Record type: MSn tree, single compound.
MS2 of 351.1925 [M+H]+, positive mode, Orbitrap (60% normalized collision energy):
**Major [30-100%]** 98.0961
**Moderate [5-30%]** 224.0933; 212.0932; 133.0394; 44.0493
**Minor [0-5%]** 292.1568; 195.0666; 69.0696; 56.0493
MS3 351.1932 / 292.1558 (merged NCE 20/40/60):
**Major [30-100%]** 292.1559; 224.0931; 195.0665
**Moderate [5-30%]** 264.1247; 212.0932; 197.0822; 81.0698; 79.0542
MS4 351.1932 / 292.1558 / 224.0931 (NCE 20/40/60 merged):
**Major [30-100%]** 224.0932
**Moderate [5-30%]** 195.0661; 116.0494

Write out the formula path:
C19H23N6O+, minus C2H5NO gives C17H18N5+, minus C5H8 gives C12H10N5+
Which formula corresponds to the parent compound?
C19H22N6O
SMILES:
CC(=O)N1CCC(CNc2ncnc3c2ncn3-c2ccccc2)CC1
